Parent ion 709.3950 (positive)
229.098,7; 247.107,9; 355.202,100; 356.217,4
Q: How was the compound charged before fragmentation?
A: [2M+H]+
Q: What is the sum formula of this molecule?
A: C21H26N2O3
Q: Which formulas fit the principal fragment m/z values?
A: 355.202 C21H27N2O3+, 247.107 C13H15N2O3+, 229.098 C13H13N2O2+
Q: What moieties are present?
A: ester; amide; benzene ring; indole
Q: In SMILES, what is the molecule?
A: CC(=O)NC(Cc1c[nH]c2ccccc12)C(=O)OCC1CC2CCC1C2
Q: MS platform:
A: Bruker timsTOF Pro 2
Q: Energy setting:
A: 20 eV
Q: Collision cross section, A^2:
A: 280.0
